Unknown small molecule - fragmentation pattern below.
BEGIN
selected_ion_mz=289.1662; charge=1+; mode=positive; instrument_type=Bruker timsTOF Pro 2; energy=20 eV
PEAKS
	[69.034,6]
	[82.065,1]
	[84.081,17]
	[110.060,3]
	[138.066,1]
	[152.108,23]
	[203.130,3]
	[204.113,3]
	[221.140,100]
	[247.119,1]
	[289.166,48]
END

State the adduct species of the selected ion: [M+H]+. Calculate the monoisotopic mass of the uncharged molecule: 288.1586. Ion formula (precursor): C15H21N4O2+. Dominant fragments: 221.140 C11H17N4O+, 152.108 C9H14NO+, 84.081 C5H10N+. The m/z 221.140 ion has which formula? C11H17N4O+. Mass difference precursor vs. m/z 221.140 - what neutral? C4H4O. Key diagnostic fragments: 84.081 = tetrahydropyridinium (piperidine type). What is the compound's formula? C15H20N4O2. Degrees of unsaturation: 8. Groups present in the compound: amide, piperidine. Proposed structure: Cc1cnc(C(=O)NC2CCN(C(=O)C3CC3)CC2)cn1. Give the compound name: N-(1-cyclopropanecarbonylpiperidin-4-yl)-5-methylpyrazine-2-carboxamide.
